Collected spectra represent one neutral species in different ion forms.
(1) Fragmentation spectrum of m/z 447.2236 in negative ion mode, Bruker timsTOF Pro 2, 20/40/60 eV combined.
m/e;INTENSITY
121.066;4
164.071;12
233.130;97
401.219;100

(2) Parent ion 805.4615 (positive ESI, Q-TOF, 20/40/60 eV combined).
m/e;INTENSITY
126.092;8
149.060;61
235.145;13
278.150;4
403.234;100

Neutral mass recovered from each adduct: 402.2254 from 447.2236 as [M+HCOO]-; 402.2271 from 805.4615 as [2M+H]+.
Formula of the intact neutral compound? C21H30N4O4. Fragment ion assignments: from the [2M+H]+ precursor, 403.234 C21H31N4O4+; 278.150 C14H20N3O3+; 235.145 C13H19N2O2+; 149.060 C9H9O2+; 126.092 C7H12NO+. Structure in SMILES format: CCCN1CC(NC(=O)N2CCN(C(=O)c3ccc(C)c(OC)c3)CC2)CC1=O.
